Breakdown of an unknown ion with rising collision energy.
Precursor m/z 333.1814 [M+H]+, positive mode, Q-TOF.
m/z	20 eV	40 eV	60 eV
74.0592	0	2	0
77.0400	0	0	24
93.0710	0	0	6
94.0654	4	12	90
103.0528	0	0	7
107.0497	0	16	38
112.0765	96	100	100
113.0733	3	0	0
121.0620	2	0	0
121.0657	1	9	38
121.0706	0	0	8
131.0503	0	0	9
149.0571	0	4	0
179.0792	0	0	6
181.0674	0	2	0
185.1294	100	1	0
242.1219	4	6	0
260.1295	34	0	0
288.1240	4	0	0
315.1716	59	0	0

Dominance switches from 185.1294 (C9H17N2O2+) to 112.0765 (C6H10NO+) across the collision energy range.
Which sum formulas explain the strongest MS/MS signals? 315.1716 C18H23N2O3+; 260.1295 C15H18NO3+; 185.1294 C9H17N2O2+; 121.0657 C8H9O+; 112.0765 C6H10NO+; 107.0497 C7H7O+; 94.0654 C6H8N+; 77.0400 C6H5+
Predicted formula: C18H24N2O4
Which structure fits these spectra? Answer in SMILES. C(CC(=O)N1C(C(=O)N(C)C)CC2OCCC21)c1ccccc1O
